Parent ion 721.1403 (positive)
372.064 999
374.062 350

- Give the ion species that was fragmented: [2M+Na]+
- Neutral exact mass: 349.0751
- Neutral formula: C14H20ClNO5S
- MS2 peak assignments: 372.064 C14H20ClNNaO5S+
- Instrument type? Bruker timsTOF Pro 2
- Collision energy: 20 eV
- Collision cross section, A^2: 257.5
